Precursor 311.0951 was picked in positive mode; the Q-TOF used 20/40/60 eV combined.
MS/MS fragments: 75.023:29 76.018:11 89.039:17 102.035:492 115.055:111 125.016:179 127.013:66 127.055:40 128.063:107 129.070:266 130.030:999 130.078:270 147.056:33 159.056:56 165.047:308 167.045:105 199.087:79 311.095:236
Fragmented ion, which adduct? [M+H]+. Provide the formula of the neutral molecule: C18H15ClN2O. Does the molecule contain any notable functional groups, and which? amide; nitrile; benzene ring; pyrrolidine; aryl chloride. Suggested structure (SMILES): O=C(c1ccc(C#N)cc1)N1CCCC1c1ccc(Cl)cc1.
